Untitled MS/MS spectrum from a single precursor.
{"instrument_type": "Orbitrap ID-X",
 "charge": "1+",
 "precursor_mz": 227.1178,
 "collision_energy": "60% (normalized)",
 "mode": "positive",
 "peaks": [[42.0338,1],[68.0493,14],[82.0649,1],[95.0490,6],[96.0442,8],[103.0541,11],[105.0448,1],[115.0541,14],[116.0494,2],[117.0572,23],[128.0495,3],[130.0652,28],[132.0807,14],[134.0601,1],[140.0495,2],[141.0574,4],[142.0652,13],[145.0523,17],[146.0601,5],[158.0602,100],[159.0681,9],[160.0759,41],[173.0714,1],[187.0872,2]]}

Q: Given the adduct [M+H]+, what is the neutral mass? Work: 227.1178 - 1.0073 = 226.1105 Da.
We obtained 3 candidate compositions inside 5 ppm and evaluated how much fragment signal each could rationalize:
C14H14N2O -0.4 ppm, 100%
C6H16ClFN6 -1.7 ppm, 40%
C6H18N4O3S +2.5 ppm, 0%
m/z 160.0759 cannot arise from C6H16ClFN6, but from C14H14N2O it is readily C10H10NO+.
Given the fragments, C14H14N2O is the most plausible formula (-0.4 ppm; RDBE 9).
Taking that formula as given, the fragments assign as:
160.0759 C10H10NO+, loss of C4H5N
158.0602 C10H8NO+, loss of C4H7N
145.0523 C9H7NO+, loss of C5H8N
130.0652 C9H8N+, loss of C5H7NO
117.0572 C8H7N+, loss of C6H8NO
Substructures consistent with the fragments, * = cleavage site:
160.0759 *Cc1ccc(O)c2ncccc12
158.0602 *Cc1ccc(O)c2ncccc12
145.0523 *c1ccc(O)c2ncccc12
130.0652 *c1ccc(*)c2ncccc12
So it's C#CCN(C)Cc1ccc(O)c2ncccc12, which fits C14H14N2O.
Q: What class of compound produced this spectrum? Quinolines and derivatives / 8-hydroxyquinolines
